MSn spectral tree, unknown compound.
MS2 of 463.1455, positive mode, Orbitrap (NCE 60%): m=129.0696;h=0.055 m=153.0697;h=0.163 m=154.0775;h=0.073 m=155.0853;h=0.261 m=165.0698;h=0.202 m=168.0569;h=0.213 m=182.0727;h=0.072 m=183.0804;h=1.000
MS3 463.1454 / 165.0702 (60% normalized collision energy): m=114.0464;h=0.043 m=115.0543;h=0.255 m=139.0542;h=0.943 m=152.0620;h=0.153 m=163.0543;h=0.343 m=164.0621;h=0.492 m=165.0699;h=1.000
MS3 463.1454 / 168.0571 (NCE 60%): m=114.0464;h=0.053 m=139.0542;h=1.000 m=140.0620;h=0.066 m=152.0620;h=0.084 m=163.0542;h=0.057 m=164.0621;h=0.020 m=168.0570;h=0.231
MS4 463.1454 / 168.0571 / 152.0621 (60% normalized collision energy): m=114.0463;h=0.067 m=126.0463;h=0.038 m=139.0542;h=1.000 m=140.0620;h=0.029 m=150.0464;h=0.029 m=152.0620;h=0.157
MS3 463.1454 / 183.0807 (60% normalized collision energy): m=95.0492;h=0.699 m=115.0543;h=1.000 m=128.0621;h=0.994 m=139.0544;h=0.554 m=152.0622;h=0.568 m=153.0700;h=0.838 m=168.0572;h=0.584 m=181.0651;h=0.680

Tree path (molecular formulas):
C21H21F6N2O3+, minus C8H12F6N2O3 gives C13H9+
C21H21F6N2O3+, minus C9H13F6N2O2 gives C12H8O+, minus O gives C12H8+
C21H21F6N2O3+, minus C8H10F6N2O2 gives C13H11O+
{"adduct": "[M+H]+", "formula": "C21H20F6N2O3", "smiles": "O=C(OC(C(F)(F)F)C(F)(F)F)N1CCN(Cc2cccc(Oc3ccccc3)c2)CC1"}
